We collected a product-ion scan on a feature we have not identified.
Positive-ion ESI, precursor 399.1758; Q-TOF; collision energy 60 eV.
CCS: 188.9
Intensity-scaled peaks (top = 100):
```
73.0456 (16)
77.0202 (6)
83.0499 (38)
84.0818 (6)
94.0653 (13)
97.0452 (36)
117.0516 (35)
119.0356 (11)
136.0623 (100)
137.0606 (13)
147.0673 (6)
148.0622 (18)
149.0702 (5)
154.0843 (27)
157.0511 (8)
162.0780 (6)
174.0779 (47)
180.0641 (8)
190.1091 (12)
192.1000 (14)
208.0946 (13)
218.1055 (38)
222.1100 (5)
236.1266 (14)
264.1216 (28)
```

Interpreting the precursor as [M+H]+ gives M = 399.1758 - 1.0073, i.e. 398.1685 Da.
The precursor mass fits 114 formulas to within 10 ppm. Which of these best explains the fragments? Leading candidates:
C19H25ClF2N4O +0.1 ppm, 100%
C18H25F2N4O2P +0.5 ppm, 100%
C17H21F3N6O2 +1.8 ppm, 100%
C15H26F3N4O3P -2.4 ppm, 96%
Equal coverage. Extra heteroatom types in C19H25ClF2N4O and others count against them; C17H21F3N6O2 stands (+1.8 ppm, RDBE 9).
The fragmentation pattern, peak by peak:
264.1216 C12H17F3NO2+, loss of C5H5N5
174.0779 C8H8N5+, loss of C9H14F3NO2
136.0623 C5H6N5+, loss of C12H16F3NO2; protonated adenine
97.0452 C6H6F+, loss of C11H16F2N6O2
83.0499 C5H7O+, loss of C12H15F3N6O
Fragment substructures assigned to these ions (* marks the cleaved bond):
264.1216 *CC1CCC(C(=O)N2CC(C)(CC(F)(F)F)C2)O1
174.0779 *CC(*)Cn1cnc2c(N)ncnc21
136.0623 *n1cnc2c(N)ncnc21
83.0499 *CC1CCC(*)O1
Matched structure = rac-9-{[(2R,5S)-5-[3-methyl-3-(2,2,2-trifluoroethyl)azetidine-1-carbonyl]oxolan-2-yl]methyl}-9H-purin-6-amine, C17H21F3N6O2, CC1(CC(F)(F)F)CN(C(=O)C2CCC(Cn3cnc4c(N)ncnc43)O2)C1
